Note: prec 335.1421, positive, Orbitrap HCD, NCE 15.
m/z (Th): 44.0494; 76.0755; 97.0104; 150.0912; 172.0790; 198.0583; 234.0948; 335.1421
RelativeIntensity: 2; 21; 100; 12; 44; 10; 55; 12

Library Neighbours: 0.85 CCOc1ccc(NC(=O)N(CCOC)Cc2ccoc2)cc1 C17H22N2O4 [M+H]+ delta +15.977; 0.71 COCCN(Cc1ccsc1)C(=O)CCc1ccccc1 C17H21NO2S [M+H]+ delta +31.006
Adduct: [M+H]+
Formula: C17H22N2O3S
Smiles: O(C)CCN(Cc1ccsc1)C(=O)Nc1ccccc1OCC
